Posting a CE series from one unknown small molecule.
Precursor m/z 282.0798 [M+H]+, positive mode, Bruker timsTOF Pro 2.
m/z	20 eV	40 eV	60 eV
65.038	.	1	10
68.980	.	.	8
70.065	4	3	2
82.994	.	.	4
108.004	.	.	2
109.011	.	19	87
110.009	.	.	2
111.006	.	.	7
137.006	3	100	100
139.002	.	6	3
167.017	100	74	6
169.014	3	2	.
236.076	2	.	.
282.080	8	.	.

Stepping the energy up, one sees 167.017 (C8H7O2S+) lose its lead to 137.006 (C7H5OS+).
Question: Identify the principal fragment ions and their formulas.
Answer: 167.017 C8H7O2S+, 137.006 C7H5OS+, 109.011 C6H5S+, 65.038 C5H5+
Question: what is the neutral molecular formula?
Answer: C13H15NO4S
Question: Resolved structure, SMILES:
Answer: O=C(O)C1CCCN1C(=O)c1cc2c(s1)CCOC2
Question: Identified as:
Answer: (2R)-1-{4H,6H,7H-thieno[3,2-c]pyran-2-carbonyl}pyrrolidine-2-carboxylic acid
